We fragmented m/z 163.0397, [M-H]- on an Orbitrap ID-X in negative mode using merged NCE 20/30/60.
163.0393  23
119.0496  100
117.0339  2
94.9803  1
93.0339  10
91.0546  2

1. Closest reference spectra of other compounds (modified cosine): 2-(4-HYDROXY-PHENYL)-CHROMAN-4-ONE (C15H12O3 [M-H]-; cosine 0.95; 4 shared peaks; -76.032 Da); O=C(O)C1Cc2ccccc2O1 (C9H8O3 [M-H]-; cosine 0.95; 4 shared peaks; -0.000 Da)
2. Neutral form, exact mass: 164.0473
3. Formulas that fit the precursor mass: C7H10F2S (-0.9 ppm), C9H8O3 (-2.2 ppm), C4H9ClN4O (+3.0 ppm)
4. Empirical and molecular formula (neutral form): C9H8O3
5. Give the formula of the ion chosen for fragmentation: C9H7O3-
6. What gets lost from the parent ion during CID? CO2 (carbon dioxide) to 119.0496
7. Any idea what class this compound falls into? Phenylpropanoids and polyketides > Cinnamic acids and derivatives > Hydroxycinnamic acids and derivatives
8. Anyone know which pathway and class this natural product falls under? Shikimates and Phenylpropanoids / Phenylpropanoids (C6-C3) / Cinnamic acids and derivatives
9. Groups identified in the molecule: carboxylic acid; phenol; benzene ring
10. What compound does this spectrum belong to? p-coumaric acid
11. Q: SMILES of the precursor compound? O=C(O)C=Cc1ccc(O)cc1
12. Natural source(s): Olea europaea, Vitis vinifera, among others
